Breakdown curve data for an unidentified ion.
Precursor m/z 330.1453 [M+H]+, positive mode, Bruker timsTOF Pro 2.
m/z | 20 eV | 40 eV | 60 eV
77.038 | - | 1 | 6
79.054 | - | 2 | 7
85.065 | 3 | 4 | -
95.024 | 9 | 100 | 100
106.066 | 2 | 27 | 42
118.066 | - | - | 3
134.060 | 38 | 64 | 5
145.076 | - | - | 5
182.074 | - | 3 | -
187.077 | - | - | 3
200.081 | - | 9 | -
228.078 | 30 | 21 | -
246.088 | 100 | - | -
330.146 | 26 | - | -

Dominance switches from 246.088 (C12H12N3O3+) to 95.024 (C4H3N2O+) across the collision energy range.
Question: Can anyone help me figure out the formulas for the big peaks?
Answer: 246.088 C12H12N3O3+; 228.078 C12H10N3O2+; 134.060 C8H8NO+; 106.066 C7H8N+; 95.024 C4H3N2O+
Question: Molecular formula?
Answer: C17H19N3O4
Question: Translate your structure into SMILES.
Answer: Cc1ccc(NC(=O)c2ccn(C3CCOCC3)n2)cc1C(=O)O
